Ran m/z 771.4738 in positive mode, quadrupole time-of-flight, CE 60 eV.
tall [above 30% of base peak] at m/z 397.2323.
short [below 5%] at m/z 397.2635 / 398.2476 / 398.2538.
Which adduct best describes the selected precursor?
[2M+Na]+
Which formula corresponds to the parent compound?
C19H30N6O2
